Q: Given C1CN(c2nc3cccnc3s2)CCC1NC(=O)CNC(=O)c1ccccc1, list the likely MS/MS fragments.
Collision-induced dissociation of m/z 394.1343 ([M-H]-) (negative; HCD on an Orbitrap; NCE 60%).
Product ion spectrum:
m/z | INTENSITY
--- | ---
41.9979 | 29
116.0497 | 56
150.0119 | 100
160.0389 | 75
